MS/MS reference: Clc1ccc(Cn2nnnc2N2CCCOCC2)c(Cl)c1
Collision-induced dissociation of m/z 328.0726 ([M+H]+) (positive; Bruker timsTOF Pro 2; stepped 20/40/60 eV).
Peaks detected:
up to 5% at m/z 124.008 [C7H5Cl+].
5 to 30% at m/z 123.000 [C7H4Cl+], 328.073 [C13H16Cl2N5O+].
over 30% at m/z 158.977 [C7H5Cl2+].
Collision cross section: 169.7
